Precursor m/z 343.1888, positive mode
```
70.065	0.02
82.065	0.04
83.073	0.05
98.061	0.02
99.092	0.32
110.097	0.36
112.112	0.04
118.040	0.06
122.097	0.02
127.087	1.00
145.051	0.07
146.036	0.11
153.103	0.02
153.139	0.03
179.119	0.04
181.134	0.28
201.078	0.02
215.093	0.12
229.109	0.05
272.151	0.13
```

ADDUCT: [M+H]+
NEUTRAL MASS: 342.1804
CANDIDATE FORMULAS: C22H27FS (-0.7 ppm), C17H22N6O2 (+3.2 ppm), C12H22F4N6O (+7.0 ppm), C16H29F3O2S (-7.3 ppm), C17H24F6 (+9.7 ppm); 45 CHNOPSFCl formulas within 10 ppm
FORMULA: C17H22N6O2
FRAGMENTS: 127.087 C6H11N2O+, 110.097 C7H12N+, 99.092 C5H11N2+
SMILES: CN1CCC(N2CCC(NC(=O)c3ccc4nc[nH]c4n3)CC2)C1=O
INSTRUMENT: Bruker timsTOF Pro 2
COLLISION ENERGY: 40 eV
CCS: 185.0
